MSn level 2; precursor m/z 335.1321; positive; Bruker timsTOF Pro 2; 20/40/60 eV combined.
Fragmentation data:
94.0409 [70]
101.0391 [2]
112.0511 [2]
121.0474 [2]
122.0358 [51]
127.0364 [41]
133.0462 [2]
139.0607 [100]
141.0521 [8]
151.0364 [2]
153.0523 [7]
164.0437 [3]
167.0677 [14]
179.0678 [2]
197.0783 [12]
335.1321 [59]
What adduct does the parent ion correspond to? [M+H]+. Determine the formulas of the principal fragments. 197.0783 C11H11F2O+; 167.0677 C10H9F2+; 153.0523 C9H7F2+; 141.0521 C8H7F2+; 139.0607 C5H7N4O+; 127.0364 C7H5F2+. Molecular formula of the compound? C16H16F2N4O2. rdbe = 10. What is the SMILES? Nc1nccnc1C(=O)NC1(c2ccc(F)cc2F)CCOCC1. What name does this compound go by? 3-amino-N-[4-(2,4-difluorophenyl)oxan-4-yl]pyrazine-2-carboxamide.
